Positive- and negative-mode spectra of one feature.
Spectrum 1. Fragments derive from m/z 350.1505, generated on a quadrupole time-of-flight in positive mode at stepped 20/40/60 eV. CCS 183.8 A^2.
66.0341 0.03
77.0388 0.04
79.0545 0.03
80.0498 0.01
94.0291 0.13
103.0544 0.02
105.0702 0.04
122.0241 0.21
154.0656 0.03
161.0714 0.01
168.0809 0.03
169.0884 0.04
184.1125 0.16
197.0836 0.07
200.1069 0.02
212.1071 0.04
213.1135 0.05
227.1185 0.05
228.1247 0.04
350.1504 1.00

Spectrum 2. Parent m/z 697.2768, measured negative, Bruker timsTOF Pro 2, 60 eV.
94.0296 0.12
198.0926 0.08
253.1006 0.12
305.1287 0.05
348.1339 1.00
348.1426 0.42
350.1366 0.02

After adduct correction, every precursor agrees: 349.1432 from 350.1505 as [M+H]+; 349.1420 from 697.2768 as [2M-H]-.
formula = C20H19N3O3
fragments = from the [2M-H]- precursor, 348.1339 C20H18N3O3-, 198.0926 C13H12NO-, 94.0296 C5H4NO-
smiles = Cc1ccc(Oc2cc(CNC(=O)c3cc[nH]c(=O)c3)ccn2)cc1C
